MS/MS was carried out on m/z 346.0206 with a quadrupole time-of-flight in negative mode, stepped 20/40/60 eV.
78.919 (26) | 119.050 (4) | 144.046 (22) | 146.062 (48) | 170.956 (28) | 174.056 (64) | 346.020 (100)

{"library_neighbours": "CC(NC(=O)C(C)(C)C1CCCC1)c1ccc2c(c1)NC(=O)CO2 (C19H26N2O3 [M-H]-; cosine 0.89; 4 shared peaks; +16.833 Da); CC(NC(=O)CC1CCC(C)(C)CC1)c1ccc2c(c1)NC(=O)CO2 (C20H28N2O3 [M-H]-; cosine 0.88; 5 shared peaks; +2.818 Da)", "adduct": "[M-H]-", "formula": "C15H14BrN3O2", "fragments": "174.056 C10H8NO2-; 170.956 C5H4BrN2-; 146.062 C9H8NO-; 144.046 C9H6NO-; 119.050 C8H7O-; 78.919 Br-", "diagnostic_ions": "78.919 = bromide", "smiles": "CC(Nc1ccc(Br)cn1)c1ccc2c(c1)NC(=O)CO2", "name": "6-{1-[(5-bromopyridin-2-yl)amino]ethyl}-3,4-dihydro-2H-1,4-benzoxazin-3-one"}
